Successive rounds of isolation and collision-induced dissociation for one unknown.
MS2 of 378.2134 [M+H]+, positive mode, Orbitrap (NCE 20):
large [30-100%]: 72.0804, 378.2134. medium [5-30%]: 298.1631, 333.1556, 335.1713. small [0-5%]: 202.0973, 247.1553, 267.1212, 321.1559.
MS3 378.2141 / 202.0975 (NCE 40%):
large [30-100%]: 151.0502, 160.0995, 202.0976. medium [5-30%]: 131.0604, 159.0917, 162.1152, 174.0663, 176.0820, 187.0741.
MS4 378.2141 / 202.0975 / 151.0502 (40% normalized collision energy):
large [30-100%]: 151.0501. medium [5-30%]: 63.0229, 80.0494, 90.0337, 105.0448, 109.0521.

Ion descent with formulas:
C18H28N5O4+, minus C7H16N2O3 gives C11H12N3O+
1. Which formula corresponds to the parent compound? C18H27N5O4
2. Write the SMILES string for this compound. COC(=O)C1CN(C(=O)NCc2ccnc(N3CCN(C)CC3)c2)CCO1
